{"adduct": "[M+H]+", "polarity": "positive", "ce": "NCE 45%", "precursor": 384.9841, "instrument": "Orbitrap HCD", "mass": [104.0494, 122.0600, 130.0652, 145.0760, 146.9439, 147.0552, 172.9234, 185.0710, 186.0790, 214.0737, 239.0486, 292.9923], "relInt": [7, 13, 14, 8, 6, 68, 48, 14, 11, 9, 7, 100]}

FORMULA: C14H13BrN2O4S
SMILES: O=C(Nc1cccc(N2CCCS2(=O)=O)c1)c1ccc(Br)o1
